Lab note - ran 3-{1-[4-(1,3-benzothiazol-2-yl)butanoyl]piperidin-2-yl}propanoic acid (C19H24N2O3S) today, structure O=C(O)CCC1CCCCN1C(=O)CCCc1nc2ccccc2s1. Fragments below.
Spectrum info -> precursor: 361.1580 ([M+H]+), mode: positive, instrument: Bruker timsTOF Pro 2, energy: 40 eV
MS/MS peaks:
ProductMz | 140.108 | 148.023 | 158.119 | 162.038 | 176.054 | 204.049
Int. | 11 | 5 | 9 | 3 | 100 | 94
assignment | C8H14NO+ | C8H6NS+ | C8H16NO2+ | C9H8NS+ | C10H10NS+ | C11H10NOS+
